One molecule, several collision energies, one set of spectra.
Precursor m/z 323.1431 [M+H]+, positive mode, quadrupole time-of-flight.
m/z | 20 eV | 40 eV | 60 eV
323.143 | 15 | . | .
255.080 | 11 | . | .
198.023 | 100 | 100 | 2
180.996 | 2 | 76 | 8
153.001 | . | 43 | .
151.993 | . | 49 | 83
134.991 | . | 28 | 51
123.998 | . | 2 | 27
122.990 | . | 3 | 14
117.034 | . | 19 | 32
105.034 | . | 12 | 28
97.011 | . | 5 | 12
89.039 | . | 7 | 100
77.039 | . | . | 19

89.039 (C7H5+) becomes the base peak at high energy, while 198.023 (C8H8NO3S+) holds that role at low energy.
Chemical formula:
C16H22N2O3S
Which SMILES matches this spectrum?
Cc1ccc(S(N)(=O)=O)c(C(=O)N(C2CC2)C(C)C2CC2)c1
